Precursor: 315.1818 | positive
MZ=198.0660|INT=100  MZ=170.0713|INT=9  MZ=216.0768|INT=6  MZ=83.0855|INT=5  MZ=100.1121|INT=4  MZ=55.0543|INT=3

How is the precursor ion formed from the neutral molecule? [M+H]+. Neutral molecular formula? C17H22N4O2. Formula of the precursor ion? C17H23N4O2+. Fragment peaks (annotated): 198.0660 C11H8N3O+; 170.0713 C10H8N3+; 83.0855 C6H11+. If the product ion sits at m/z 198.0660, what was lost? C6H15NO. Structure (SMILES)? CCC(C)C(CO)NC(=O)c1cccc(Nc2ncccn2)c1. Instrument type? Orbitrap ID-X. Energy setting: 30% (normalized).
